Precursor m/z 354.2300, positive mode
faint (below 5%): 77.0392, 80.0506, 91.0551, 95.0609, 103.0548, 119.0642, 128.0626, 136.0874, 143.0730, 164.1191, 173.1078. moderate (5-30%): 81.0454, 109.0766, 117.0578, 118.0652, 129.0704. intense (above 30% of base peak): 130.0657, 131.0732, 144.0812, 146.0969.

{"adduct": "[M+H]+", "candidate_formulas": "C16H35NO5S (-2.5 ppm), C20H27N5O (+3.3 ppm), C17H31N5OS (-6.3 ppm), C17H33F2NO2S (+7.7 ppm); 21 CHNOPSFCl formulas within 10 ppm", "formula": "C20H27N5O", "fragments": "146.0969 C10H12N+; 144.0812 C10H10N+; 131.0732 C9H9N+; 130.0657 C9H8N+; 117.0578 C8H7N+", "rdbe": "10", "smiles": "CCn1nccc1C1NC(=O)CCC1NC1CCc2cccnc2CC1", "name": "5-({5H,6H,7H,8H,9H-cyclohepta[b]pyridin-7-yl}amino)-6-(1-ethyl-1H-pyrazol-5-yl)piperidin-2-one", "instrument": "Bruker timsTOF Pro 2", "collision_energy": "60 eV"}
